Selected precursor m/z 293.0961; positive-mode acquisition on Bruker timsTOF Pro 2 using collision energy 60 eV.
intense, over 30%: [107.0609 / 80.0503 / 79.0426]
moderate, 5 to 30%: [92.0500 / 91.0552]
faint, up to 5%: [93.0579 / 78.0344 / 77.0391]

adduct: [M+H]+
precursor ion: C14H17N2O3S+
formula: C14H16N2O3S
smiles: COc1ccc(S(=O)(=O)NCc2cccnc2)cc1C
name: 4-methoxy-3-methyl-N-[(pyridin-3-yl)methyl]benzene-1-sulfonamide
